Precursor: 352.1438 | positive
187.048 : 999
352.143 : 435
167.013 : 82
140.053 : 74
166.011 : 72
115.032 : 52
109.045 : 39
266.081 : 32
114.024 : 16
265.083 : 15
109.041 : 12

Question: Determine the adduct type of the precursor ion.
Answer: [M+Na]+
Question: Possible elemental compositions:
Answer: C9H22F2N7O2P (+1.6 ppm), C18H20FN3O2 (+1.9 ppm), C11H25F2N5S2 (+8.0 ppm), C13H18F3N7 (-9.1 ppm); 41 CHNOPSFCl formulas within 10 ppm
Question: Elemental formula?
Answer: C18H20FN3O2
Question: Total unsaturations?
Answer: 10
Question: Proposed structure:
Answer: Cc1ccn(C)c(=O)c1NC(=O)N1CCc2cccc(F)c2C1C
Question: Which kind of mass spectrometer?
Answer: Bruker timsTOF Pro 2
Question: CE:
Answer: 20/40/60 eV combined
Question: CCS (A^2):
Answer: 182.0
